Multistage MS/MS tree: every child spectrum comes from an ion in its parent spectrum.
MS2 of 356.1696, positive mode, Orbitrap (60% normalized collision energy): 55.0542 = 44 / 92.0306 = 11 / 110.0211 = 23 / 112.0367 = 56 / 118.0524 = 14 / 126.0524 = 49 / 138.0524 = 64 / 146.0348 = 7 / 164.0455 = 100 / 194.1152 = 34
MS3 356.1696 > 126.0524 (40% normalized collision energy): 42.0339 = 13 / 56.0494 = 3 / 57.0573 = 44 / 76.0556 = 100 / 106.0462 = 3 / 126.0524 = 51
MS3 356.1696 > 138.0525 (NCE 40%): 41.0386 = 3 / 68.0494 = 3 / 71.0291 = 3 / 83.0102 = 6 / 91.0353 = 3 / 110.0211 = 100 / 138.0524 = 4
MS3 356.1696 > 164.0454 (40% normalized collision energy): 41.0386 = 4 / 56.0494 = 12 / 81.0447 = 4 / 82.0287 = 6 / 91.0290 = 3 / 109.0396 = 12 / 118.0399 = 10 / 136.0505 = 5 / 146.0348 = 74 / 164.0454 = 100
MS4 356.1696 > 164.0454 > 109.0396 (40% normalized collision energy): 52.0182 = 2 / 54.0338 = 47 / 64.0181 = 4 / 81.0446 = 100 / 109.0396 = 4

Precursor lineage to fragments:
C16H21F3N5O+ -(C12H14N4O)-> C4H7F3N+
C16H21F3N5O+ -(C11H14N4O)-> C5H7F3N+
Adduct	[M+H]+
Formula	C16H20F3N5O
Smiles	CC(NC(=O)c1cc2ncccn2n1)C1CCN(CC(F)(F)F)CC1
